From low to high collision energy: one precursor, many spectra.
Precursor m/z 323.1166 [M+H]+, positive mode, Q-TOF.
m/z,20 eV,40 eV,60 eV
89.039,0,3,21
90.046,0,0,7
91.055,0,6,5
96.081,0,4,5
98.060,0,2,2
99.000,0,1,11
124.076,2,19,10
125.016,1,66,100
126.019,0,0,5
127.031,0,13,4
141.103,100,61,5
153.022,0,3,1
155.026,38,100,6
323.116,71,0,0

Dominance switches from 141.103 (C7H13N2O+) to 125.016 (C7H6Cl+) across the collision energy range.
1. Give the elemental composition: C16H19ClN2O3
2. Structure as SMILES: C12CNC(=O)C1CCCN2C(=O)Cc1cc(Cl)ccc1OC
